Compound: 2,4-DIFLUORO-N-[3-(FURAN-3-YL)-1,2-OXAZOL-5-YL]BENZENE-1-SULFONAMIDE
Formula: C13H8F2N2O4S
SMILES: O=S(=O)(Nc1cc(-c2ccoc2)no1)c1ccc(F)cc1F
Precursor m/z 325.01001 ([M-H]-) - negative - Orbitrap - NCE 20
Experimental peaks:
113.02015/3[C6H3F2-] 173.97856/4 176.98164/3 213.04637/3 225.04610/3 241.04163/6 305.00339/24[C13H6FN2O4S-] 325.00970/100[C13H7F2N2O4S-]
